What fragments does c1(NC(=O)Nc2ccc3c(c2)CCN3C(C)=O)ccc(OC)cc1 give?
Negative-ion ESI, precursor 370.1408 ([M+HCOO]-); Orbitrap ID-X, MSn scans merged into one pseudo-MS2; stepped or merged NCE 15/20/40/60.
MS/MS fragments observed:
44.9976 (4) 107.0375 (30)(C6H5NO-) 122.0611 (8)(C7H8NO-) 131.0613 (2)(C8H7N2-) 132.0693 (8)(C8H8N2-) 159.0562 (6)(C9H7N2O-) 175.0874 (100)(C10H11N2O-) 201.0666 (4)(C11H9N2O2-) 324.1344 (34)(C18H18N3O3-)
